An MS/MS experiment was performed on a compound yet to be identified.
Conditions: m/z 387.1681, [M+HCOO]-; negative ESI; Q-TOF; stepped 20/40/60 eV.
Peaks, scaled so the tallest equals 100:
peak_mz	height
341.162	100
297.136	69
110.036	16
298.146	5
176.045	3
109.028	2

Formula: C18H22N4O3
Smiles: CN1C(=O)CC(CNc2cncc(OCCO)n2)C1c1ccccc1
Name: (4S,5R)-4-({[6-(2-hydroxyethoxy)pyrazin-2-yl]amino}methyl)-1-methyl-5-phenylpyrrolidin-2-one
